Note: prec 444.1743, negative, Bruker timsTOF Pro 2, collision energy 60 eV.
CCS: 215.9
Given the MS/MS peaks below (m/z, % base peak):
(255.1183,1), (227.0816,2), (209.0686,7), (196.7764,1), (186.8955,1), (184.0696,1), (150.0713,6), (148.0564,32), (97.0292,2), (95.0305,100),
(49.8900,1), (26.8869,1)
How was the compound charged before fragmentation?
[M+HCOO]-
Assign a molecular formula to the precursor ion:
C23H24F2N3O4-
For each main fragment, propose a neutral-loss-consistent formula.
150.0713 C9H9FN-; 148.0564 C9H7FN-; 95.0305 C6H4F-
State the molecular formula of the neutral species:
C22H23F2N3O2
Which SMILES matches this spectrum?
O=C(NC1CCN(C(=O)c2ccccc2F)CC1)NC1CC1c1cccc(F)c1
